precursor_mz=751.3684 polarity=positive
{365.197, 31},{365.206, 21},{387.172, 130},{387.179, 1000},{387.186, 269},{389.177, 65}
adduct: [2M+Na]+
formula: C21H24N4O2
precursor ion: C42H48N8NaO4+
fragments: 387.179 C21H24N4NaO2+
rdbe: 12
instrument: Bruker timsTOF Pro 2
collision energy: 20 eV
ccs: 270.9
